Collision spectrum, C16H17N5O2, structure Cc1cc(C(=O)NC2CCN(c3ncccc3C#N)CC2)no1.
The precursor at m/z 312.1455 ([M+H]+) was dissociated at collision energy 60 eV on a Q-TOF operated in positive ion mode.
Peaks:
[
76.018  10
78.034  42
80.050  7
103.029  82
105.045  71
110.024  10
120.056  6
131.061  7
132.056  100
144.059  13
157.064  7
158.072  32
168.069  9
169.076  8
170.073  11
]
CCS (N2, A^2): 171.1
